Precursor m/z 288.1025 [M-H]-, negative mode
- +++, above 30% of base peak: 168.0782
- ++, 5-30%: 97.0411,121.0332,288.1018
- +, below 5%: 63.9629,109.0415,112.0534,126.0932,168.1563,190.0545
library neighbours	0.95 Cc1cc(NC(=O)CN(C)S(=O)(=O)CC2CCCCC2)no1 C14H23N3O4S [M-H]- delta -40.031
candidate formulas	C11H19N3O4S (+0.5 ppm), C8H17F2N3O6 (+4.3 ppm), C13H20ClNO4 (+5.8 ppm); 37 CHNOPSFCl formulas within 10 ppm
formula	C11H19N3O4S
precursor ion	C11H18N3O4S-
groups	amide, sulfonamide
smiles	CCCCS(=O)(=O)N(C)CC(=O)Nc1cc(C)on1
instrument	Bruker timsTOF Pro 2
collision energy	20 eV
ccs	166.1
